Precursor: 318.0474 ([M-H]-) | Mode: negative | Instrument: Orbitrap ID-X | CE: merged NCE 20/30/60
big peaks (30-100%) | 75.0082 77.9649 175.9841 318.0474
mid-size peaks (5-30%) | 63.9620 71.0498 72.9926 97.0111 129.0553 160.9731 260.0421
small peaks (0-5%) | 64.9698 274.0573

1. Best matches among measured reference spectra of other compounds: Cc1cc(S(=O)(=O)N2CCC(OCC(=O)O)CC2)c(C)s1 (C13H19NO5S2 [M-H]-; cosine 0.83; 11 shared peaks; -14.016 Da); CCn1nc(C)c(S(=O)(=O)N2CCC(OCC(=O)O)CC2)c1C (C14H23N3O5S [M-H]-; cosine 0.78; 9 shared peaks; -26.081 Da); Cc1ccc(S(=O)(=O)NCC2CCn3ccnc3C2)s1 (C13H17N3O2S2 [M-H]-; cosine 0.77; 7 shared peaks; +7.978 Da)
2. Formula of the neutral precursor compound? C12H17NO5S2
3. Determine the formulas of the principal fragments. 175.9841 C5H6NO2S2-, 77.9649 NO2S-, 75.0082 C2H3O3-
4. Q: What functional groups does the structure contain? carboxylic acid, sulfonamide, piperidine, thiophene
5. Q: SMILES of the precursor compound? S(=O)(=O)(c1sccc1C)N1CCC(OCC(=O)O)CC1
